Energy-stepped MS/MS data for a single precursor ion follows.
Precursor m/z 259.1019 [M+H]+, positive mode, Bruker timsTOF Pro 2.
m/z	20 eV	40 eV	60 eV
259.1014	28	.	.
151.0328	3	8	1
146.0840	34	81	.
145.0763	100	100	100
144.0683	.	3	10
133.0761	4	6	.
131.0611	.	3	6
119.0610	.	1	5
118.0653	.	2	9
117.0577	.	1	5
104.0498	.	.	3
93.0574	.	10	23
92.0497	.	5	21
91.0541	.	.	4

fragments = 146.0840 C9H10N2+, 145.0763 C9H9N2+
formula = C13H14N4S
smiles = Cc1cccn2c(CNc3ncc(C)s3)cnc12
name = 5-methyl-N-({8-methylimidazo[1,2-a]pyridin-3-yl}methyl)-1,3-thiazol-2-amine
